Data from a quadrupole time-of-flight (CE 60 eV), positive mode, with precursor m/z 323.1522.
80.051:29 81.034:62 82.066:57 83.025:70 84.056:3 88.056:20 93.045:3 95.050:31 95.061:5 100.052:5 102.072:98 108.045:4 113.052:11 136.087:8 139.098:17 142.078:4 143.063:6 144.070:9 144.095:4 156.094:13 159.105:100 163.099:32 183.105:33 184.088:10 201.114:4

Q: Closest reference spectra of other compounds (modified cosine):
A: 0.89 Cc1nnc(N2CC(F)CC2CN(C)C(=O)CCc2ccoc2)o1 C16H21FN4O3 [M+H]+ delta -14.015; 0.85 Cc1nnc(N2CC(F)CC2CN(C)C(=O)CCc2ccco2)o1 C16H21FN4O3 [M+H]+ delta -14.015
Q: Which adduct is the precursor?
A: [M+H]+
Q: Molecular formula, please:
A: C15H19FN4O3
Q: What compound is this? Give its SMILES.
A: Cc1nnc(N2CC(F)CC2CNC(=O)CCc2ccoc2)o1
Q: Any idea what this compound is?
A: N-{[(2S,4S)-4-fluoro-1-(5-methyl-1,3,4-oxadiazol-2-yl)pyrrolidin-2-yl]methyl}-3-(furan-3-yl)propanamide
